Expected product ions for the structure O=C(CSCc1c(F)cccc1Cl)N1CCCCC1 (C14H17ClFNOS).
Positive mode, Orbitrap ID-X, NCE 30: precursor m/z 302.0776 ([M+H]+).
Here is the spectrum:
Abundant (>30%)	86.0958 [C5H12N+],143.0052 [C7H5ClF+]
Less abundant (5-30%)	62.0180 [C2H6S+],302.0776 [C14H18ClFNOS+]
Low abundance (<5%)	188.9931 [C8H7ClFS+]
